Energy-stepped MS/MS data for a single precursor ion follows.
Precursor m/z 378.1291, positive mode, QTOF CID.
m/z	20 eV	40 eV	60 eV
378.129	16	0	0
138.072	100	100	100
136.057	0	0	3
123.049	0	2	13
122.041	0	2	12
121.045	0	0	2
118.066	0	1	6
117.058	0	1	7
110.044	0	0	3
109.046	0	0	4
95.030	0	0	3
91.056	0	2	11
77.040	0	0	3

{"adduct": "[M+H]+", "formula": "C18H20FN3O3S", "smiles": "CC1Cc2cc(S(N)(=O)=O)ccc2N1C(=O)CN(C)c1ccccc1F"}
